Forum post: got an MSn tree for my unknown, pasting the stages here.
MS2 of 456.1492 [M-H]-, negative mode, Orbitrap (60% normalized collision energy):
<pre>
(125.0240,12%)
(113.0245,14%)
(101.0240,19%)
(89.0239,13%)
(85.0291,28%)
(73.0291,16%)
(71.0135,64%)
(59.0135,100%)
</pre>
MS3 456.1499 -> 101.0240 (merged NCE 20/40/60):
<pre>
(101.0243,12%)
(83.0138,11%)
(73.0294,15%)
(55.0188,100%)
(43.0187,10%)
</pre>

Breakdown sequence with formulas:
C20H26NO11- -(C16H21NO8)-> C4H5O3-
1. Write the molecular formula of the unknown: C20H27NO11
2. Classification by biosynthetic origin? Amino acids and Peptides > Amino acid glycosides > Cyanogenic glycosides
3. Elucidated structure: N#CC(OC1OC(COC2OC(CO)C(O)C(O)C2O)C(O)C(O)C1O)c1ccccc1
